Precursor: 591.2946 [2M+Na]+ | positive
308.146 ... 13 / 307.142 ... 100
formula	C17H20N2O2
fragments	307.142 C17H20N2NaO2+
instrument	Bruker timsTOF Pro 2
collision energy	20 eV
ccs	238.2
